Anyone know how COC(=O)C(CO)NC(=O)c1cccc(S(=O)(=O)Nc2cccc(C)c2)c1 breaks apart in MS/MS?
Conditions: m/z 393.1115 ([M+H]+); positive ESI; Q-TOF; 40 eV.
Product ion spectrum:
strong (>30%): 274.0546 [C14H12NO3S+]
medium (5-30%): 104.0261 [C7H4O+] 107.0732 [C7H9N+] 165.0704 167.0734 170.0604 [C11H8NO+] 182.0971 184.0768 192.0801 195.0686
weak (<5%): 102.0550 [C4H8NO2+] 106.0662 [C7H8N+]
